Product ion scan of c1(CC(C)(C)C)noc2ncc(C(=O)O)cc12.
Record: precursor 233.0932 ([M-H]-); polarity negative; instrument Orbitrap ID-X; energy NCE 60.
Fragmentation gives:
STRONG at m/z 41.9981, 118.0168 [C6H2N2O-].
MEDIUM at m/z 64.0188, 65.0028.
WEAK at m/z 50.0031, 63.0110, 65.9981, 134.0116 [C6H2N2O2-].
